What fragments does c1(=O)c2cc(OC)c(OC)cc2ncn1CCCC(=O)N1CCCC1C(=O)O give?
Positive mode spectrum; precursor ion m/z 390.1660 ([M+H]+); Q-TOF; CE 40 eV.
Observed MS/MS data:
70.0647 50 C4H8N+
114.0550 96 C5H8NO2+
116.0710 23 C5H10NO2+
184.0971 999 C9H14NO3+
207.0766 27 C10H11N2O3+
247.1078 113 C13H15N2O3+
275.1023 41 C14H15N2O4+
Ion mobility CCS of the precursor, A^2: 189.1
